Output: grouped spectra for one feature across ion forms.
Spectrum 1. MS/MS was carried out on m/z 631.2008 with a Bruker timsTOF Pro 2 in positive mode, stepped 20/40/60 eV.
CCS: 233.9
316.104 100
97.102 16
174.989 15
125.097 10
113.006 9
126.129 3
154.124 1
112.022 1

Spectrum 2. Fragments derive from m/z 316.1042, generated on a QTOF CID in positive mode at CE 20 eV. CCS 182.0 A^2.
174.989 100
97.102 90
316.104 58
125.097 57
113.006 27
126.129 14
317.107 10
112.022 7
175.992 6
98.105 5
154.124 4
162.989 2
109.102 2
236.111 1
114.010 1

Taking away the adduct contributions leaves 315.0968 from 631.2008 as [2M+H]+; 315.0969 from 316.1042 as [M+H]+.
Q: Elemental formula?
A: C14H21NO3S2
Q: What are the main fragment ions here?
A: from the [M+H]+ precursor, 174.989 C6H7O2S2+, 126.129 C8H16N+, 125.097 C8H13O+, 112.022 C5H6NS+, 97.102 C7H13+
Q: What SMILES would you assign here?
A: CC1CCC(C(=O)NCc2ccc(S(C)(=O)=O)s2)CC1
